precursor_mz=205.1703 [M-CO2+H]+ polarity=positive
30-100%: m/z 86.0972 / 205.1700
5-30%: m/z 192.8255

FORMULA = C14H20N2O2
RDBE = 6
SMILES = CC(C(=O)O)N1CCN(c2ccccc2)C(C)C1
NAME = 2-(3-methyl-4-phenylpiperazin-1-yl)propanoic acid
INSTRUMENT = Bruker timsTOF Pro 2
COLLISION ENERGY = 20 eV
CCS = 146.5
